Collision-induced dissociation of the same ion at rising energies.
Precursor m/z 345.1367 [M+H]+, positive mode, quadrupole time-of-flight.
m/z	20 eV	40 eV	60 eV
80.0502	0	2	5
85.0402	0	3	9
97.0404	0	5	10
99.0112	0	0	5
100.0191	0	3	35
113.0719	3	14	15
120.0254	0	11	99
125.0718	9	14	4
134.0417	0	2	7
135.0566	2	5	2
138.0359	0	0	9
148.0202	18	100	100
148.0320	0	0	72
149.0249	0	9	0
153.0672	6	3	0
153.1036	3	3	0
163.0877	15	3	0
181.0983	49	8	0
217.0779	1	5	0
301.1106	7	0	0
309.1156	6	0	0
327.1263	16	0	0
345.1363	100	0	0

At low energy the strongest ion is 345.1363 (C17H18FN4O3+), but at high energy 148.0202 (C8H3FNO+) outgrows it.
Question: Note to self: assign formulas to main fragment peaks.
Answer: 327.1263 C17H16FN4O2+; 148.0202 C8H3FNO+; 120.0254 C7H3FN+; 113.0719 C5H9N2O+
Question: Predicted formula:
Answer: C17H17FN4O3
Question: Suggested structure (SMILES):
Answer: CCn1cc(OC2COCC2NC(=O)c2ccc(F)c(C#N)c2)cn1
Question: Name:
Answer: 3-cyano-N-[(3S,4S)-4-[(1-ethyl-1H-pyrazol-4-yl)oxy]oxolan-3-yl]-4-fluorobenzamide
